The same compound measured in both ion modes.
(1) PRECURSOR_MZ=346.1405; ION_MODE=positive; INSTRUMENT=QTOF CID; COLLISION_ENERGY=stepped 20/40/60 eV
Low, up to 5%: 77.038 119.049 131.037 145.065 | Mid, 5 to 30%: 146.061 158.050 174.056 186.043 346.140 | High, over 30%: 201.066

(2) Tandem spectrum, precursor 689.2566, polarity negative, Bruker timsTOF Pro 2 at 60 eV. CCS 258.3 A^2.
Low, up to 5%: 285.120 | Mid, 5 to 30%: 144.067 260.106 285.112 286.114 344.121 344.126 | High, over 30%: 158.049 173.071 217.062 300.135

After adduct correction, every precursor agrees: 345.1332 from 346.1405 as [M+H]+, 345.1319 from 689.2566 as [2M-H]-.
Formula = C17H19N3O5
Fragments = from the [M+H]+ precursor, 201.066 C11H9N2O2+, 186.043 C10H6N2O2+
Smiles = COc1ccc(-c2n[nH]cc2C(=O)N2CCOC(CC(=O)O)C2)cc1
Name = 2-{4-[3-(4-methoxyphenyl)-1H-pyrazole-4-carbonyl]morpholin-2-yl}acetic acid
